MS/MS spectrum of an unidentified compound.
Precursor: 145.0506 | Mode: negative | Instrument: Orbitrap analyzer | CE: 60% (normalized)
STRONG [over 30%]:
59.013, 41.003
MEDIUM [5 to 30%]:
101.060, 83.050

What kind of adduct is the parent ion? [M-H]-. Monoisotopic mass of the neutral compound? 146.0579. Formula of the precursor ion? C6H9O4-. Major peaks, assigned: 101.060 C5H9O2-; 59.013 C2H3O2-; 41.003 C2HO-. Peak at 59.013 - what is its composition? C2H3O2-. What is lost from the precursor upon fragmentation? CO2 (carbon dioxide) to 101.060. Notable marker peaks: 59.013 = acetate or sugar cross-ring ion. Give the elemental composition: C6H10O4. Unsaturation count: 2. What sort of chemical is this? Lipids and lipid-like molecules > Fatty Acyls > Fatty acids and conjugates. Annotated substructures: carboxylic acid. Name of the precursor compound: 3-METHYLGLUTARIC ACID. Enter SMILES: CC(CC(=O)O)CC(=O)O.
